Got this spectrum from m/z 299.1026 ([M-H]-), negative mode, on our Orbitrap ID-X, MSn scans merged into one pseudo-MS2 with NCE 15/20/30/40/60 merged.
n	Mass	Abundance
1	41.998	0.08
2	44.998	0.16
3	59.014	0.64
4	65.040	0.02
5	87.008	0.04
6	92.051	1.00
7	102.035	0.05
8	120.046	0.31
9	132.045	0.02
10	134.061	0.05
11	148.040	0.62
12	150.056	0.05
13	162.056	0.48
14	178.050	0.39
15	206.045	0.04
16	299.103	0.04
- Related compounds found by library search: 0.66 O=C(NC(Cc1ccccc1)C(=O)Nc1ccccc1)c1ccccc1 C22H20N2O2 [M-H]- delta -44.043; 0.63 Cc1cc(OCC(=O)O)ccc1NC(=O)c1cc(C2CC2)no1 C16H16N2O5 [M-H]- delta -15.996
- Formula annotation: C16H16N2O4
- Key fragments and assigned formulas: 148.040 C8H6NO2-, 92.051 C6H6N-, 59.014 C2H3O2-
- What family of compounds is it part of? Benzenoids / Benzene and substituted derivatives
- In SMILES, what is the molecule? O=C(Nc1ccccc1)C(O)C(O)C(=O)Nc1ccccc1
- What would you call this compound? 2,3-dihydroxy-N,N'-diphenylbutanediamide
